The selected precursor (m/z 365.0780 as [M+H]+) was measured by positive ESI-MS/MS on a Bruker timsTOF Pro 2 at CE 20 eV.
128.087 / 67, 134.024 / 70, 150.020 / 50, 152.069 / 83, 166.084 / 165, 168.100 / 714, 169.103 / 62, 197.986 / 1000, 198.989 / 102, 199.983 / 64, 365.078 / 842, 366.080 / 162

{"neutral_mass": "364.0705", "formula": "C14H15F3N2O4S", "groups": "sulfonamide; benzene ring; piperidine; trifluoromethyl", "smiles": "O=c1[nH]c2ccc(S(=O)(=O)N3CCCC(C(F)(F)F)C3C)cc2o1"}
